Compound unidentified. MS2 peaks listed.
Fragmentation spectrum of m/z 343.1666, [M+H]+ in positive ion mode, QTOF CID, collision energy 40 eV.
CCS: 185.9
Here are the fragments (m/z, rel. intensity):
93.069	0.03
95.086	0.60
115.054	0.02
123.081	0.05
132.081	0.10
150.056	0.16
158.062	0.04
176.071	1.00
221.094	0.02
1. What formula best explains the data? C19H22N2O4
2. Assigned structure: O=C(NC1CCc2cc(C(=O)O)ccc2NC1=O)C1CCCC12CC2
